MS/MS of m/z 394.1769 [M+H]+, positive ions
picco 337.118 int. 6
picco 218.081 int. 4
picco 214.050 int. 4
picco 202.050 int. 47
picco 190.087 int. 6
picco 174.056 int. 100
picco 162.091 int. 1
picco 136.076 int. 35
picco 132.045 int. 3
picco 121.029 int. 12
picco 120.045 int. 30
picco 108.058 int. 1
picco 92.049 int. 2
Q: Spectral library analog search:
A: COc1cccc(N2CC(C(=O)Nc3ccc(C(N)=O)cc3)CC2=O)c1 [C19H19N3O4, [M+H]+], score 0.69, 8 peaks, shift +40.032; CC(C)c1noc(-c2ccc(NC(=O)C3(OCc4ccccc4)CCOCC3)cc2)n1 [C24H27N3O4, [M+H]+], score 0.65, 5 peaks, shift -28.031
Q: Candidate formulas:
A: C22H23N3O4 (+2.0 ppm), C16H28ClN3O6 (+7.5 ppm), C18H25FN5O2P (-8.6 ppm); 100 CHNOPSFCl formulas within 10 ppm
Q: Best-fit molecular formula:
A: C22H23N3O4
Q: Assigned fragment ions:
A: 337.118 C19H17N2O4+, 202.050 C11H8NO3+, 174.056 C10H8NO2+, 136.076 C8H10NO+, 120.045 C7H6NO+
Q: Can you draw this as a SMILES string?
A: COc1cccc(N2CC(C(=O)Nc3ccc(C(=O)NC4CC4)cc3)CC2=O)c1
Q: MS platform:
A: Bruker timsTOF Pro 2
Q: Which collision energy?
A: 40 eV
Q: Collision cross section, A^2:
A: 199.9
